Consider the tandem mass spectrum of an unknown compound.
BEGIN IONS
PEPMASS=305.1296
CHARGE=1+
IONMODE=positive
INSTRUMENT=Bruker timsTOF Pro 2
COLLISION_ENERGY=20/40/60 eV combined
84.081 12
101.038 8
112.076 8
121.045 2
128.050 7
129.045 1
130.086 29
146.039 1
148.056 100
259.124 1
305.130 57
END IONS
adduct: [M+H]+
formula: C16H17FN2O3
smiles: CC1(C(=O)O)CCN(C(=O)Cc2c[nH]c3cc(F)ccc23)C1
